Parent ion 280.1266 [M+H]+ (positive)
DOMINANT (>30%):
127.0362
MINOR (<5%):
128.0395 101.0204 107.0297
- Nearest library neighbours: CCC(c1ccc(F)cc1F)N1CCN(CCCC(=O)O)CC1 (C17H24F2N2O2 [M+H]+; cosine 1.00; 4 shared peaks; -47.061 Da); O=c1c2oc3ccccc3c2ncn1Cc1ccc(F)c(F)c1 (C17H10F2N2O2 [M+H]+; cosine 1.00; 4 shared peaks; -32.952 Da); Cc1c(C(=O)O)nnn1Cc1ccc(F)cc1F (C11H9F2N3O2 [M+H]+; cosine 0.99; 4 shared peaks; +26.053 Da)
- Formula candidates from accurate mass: C14H15F2N3O (+3.6 ppm), C17H14FN3 (+7.7 ppm), C11H19F2N3OS (-8.5 ppm); 19 CHNOPSFCl formulas within 10 ppm
- Formula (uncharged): C14H15F2N3O
- Fragment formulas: 127.0362 C7H5F2+
- Give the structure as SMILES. Cc1nnc(CN(Cc2ccc(F)cc2F)C2CC2)o1
- Assigned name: N-[(2,4-difluorophenyl)methyl]-N-[(5-methyl-1,3,4-oxadiazol-2-yl)methyl]cyclopropanamine
- Instrument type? Bruker timsTOF Pro 2
- Energy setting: 40 eV
